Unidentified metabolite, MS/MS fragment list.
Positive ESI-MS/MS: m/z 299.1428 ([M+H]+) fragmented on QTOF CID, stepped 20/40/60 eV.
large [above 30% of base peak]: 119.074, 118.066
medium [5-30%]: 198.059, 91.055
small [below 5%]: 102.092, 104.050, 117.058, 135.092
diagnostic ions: 91.055 = benzyl/tropylium
formula: C14H22N2O3S
smiles: C(=O)(NC(C)c1ccccc1NS(C)(=O)=O)C(C)CC
name: N-[1-(2-methanesulfonamidophenyl)ethyl]-2-methylbutanamide
